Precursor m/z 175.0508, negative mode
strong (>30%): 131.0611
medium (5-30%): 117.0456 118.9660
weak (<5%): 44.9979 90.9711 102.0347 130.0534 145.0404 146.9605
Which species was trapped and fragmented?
[M-H]-
Neutral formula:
C9H8N2O2
Formula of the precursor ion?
C9H7N2O2-
Main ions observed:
131.0611 C8H7N2-, 130.0534 C8H6N2-, 117.0456 C7H5N2-, 44.9979 CHO2-
Sum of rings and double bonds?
7
SMILES:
O=C(O)Cc1[nH]nc2ccccc12
Common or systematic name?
2-(1H-indazol-3-yl)acetic acid
Instrument:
Orbitrap ID-X, MSn scans merged into one pseudo-MS2
Which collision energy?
stepped or merged NCE 15/20/40/60
